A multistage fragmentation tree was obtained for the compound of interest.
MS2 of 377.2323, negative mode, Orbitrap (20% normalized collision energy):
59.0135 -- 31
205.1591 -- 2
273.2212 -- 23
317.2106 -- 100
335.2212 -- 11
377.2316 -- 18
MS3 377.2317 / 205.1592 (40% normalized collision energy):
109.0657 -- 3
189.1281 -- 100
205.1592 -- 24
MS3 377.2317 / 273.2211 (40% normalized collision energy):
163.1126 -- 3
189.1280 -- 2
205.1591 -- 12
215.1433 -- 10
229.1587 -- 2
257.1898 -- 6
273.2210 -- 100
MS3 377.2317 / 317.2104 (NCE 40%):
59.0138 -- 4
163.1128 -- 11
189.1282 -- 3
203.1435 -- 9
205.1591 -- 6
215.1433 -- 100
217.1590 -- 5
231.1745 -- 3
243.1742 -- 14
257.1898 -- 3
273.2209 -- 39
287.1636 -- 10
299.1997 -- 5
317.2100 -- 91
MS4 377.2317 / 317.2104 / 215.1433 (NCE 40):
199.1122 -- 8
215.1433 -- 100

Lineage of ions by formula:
C22H33O5-, minus C8H12O4 gives C14H21O-
C22H33O5-, minus C3H4O4 gives C19H29O-
C22H33O5-, minus C2H4O2 gives C20H29O3-, minus C5H10O2 gives C15H19O-
Determine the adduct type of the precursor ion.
[M-H]-
Top-ranked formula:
C22H34O5
What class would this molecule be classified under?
Lipids and lipid-like molecules > Prenol lipids > Diterpenoids
Deduced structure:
CC(=O)OC1C(=O)C(C)=C(CCC(C)CC(=O)O)C2(C)CCCC(C)(C)C12
